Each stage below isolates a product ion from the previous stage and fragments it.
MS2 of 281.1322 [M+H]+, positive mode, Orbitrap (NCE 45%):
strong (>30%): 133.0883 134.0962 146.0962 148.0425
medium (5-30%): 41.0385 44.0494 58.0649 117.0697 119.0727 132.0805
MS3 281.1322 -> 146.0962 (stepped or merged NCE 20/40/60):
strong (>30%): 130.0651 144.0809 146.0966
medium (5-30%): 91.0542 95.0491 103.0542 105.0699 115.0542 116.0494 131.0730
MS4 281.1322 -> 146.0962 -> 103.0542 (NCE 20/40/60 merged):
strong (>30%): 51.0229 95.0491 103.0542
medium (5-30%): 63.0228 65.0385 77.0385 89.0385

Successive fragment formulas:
C14H21N2O2S+ -(C4H9NO2S)-> C10H12N+ -(C2H5N)-> C8H7+
1. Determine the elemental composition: C14H20N2O2S
2. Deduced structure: CN1CCN(S(=O)(=O)C2CC2)C(c2ccccc2)C1
